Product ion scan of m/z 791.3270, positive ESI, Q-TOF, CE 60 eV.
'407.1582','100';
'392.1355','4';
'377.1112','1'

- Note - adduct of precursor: [2M+Na]+
- So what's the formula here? C21H24N2O5
- Predicted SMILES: COc1ccc(OC)c(C(C)NC(=O)CCCn2c(=O)oc3ccccc32)c1
